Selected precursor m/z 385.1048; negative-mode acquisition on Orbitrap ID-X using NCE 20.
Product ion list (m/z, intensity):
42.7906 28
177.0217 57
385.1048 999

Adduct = [M-H]-
Formula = C17H18ClF3N4O
Smiles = O=C(NCC1CCN(CC(F)(F)F)C1)c1cc(-c2ccccc2Cl)n[nH]1
